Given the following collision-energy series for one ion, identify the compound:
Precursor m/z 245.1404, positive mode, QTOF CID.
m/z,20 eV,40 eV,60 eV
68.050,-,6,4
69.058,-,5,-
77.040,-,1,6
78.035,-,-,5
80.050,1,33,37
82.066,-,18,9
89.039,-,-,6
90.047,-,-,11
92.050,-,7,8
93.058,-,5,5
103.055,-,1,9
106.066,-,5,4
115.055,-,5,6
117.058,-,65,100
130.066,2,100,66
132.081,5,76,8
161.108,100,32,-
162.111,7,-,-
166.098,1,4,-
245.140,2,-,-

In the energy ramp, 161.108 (C10H13N2+) starts as the base peak and 117.058 (C8H7N+) ends as it.
Adduct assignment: [M+H]+. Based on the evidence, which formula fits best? C13H16N4O. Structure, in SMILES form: Cc1noc(CN2CCCC2c2cccnc2)n1.
